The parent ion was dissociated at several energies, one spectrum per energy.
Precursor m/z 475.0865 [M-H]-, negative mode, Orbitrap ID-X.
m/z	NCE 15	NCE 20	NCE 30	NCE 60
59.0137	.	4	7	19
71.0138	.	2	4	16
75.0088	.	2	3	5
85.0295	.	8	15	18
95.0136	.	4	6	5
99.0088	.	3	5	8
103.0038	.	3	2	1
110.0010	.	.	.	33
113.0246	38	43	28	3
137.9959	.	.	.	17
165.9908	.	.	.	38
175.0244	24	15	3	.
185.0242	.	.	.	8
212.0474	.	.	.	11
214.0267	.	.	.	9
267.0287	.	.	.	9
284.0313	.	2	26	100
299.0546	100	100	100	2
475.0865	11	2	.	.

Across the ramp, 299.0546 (C16H11O6-) is the base peak at the low end and 284.0313 (C15H8O6-) at the high end.
- Peak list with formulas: 299.0546 C16H11O6-; 284.0313 C15H8O6-; 175.0244 C6H7O6-; 137.9959 C6H2O4-; 113.0246 C5H5O3-; 110.0010 C5H2O3-; 85.0295 C4H5O2-; 71.0138 C3H3O2-
- Provide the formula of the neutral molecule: C22H20O12
- Compound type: Flavonoid glycosides
- Can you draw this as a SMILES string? COc1c(OC2OC(C(=O)O)C(O)C(O)C2O)cc2oc(-c3ccccc3O)cc(=O)c2c1O
